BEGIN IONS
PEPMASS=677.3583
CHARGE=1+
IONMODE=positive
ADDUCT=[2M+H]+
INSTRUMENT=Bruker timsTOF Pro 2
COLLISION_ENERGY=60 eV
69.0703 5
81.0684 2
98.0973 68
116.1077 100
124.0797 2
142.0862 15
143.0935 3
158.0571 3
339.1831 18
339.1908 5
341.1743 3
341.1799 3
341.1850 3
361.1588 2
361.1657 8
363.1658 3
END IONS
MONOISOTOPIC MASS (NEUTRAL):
338.1761
Top-ranked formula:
C18H27ClN2O2
Exercise: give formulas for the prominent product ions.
339.1831 C18H28ClN2O2+; 142.0862 C7H12NO2+; 116.1077 C6H14NO+; 98.0973 C6H12N+; 69.0703 C5H9+
Propose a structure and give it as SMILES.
CC(O)C1CCN(C(=O)NCC(C)(C)Cc2cccc(Cl)c2)C1
